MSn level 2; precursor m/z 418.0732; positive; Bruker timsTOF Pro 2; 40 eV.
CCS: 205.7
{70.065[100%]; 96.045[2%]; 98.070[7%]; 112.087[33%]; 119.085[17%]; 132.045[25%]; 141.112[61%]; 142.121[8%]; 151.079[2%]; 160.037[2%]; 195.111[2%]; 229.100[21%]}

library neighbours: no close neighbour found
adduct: [M+H]+
neutral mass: 417.0647
formula: C20H17Cl2N3O3
fragments: 132.045 C8H6NO+; 70.065 C4H8N+
diagnostic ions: 70.065 = pyrrolinium (proline/pyrrolidine immonium)
rdbe: 13
groups: amide, benzene ring, pyrrolidine, aryl chloride
smiles: O=C(Nc1ccc(Cl)cc1Cl)C1CCCN1C(=O)Cc1noc2ccccc12
